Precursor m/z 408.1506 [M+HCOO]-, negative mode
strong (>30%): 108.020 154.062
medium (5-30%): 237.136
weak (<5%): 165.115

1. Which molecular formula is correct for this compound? C14H20F3N5O3
2. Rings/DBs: 6
3. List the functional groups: ester; urea; piperidine; pyrazole; trifluoromethyl
4. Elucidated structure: CCOC(=O)c1c[nH]n(C2CCN(C(=O)NCC(F)(F)F)CC2)c1=N
5. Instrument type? Bruker timsTOF Pro 2
6. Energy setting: 60 eV
7. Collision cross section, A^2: 193.2
